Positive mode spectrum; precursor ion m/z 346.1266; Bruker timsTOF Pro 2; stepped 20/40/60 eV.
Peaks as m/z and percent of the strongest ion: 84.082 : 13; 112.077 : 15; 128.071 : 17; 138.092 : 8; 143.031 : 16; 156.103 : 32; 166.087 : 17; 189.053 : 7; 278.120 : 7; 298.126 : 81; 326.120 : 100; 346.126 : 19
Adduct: [M+H]+
Formula: C16H18F3NO4
Smiles: CC(Oc1ccccc1C(F)(F)F)C(=O)N1CCCC(C(=O)O)C1
Name: 1-{2-[2-(trifluoromethyl)phenoxy]propanoyl}piperidine-3-carboxylic acid
